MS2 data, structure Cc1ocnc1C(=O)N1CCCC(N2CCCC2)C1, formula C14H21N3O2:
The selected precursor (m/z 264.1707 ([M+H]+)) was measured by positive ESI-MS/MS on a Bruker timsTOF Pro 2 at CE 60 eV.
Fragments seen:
mass/charge	110.024	84.082	68.014
Abund	100	6	5
CCS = 157.6
